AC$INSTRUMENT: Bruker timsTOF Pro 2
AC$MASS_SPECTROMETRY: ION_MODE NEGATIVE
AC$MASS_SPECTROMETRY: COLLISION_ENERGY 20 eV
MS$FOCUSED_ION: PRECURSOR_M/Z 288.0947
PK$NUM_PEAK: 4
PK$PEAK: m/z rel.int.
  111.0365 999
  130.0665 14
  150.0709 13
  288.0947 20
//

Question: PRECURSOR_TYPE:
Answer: [M-H]-
Question: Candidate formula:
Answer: C15H13F2N3O
Question: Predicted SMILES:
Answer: O=C(Nc1ccncc1F)NC1CC1c1ccccc1F
Question: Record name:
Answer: 3-[2-(2-fluorophenyl)cyclopropyl]-1-(3-fluoropyridin-4-yl)urea
